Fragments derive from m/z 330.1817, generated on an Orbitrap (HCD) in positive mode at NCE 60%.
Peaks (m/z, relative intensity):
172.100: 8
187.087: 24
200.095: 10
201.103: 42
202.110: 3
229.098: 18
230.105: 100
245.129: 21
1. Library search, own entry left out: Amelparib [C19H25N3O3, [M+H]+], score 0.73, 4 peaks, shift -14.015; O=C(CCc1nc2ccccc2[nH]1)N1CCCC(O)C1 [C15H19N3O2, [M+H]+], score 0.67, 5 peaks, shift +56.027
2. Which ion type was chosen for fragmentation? [M+H]+
3. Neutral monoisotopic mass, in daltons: 329.1739
4. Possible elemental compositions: C10H25ClFN7O2 (+0.6 ppm), C18H23N3O3 (+1.5 ppm), C16H25F2N3S (+2.1 ppm); 17 CHNOPSFCl formulas within 5 ppm
5. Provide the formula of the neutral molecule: C18H23N3O3
6. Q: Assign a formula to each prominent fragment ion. 245.129 C14H17N2O2+, 230.105 C13H14N2O2+, 229.098 C13H13N2O2+, 201.103 C12H13N2O+, 200.095 C12H12N2O+
7. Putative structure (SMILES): COc1cc(OC)c2nc(C)c3c(c2c1)CN(C(=O)NC(C)C)C3
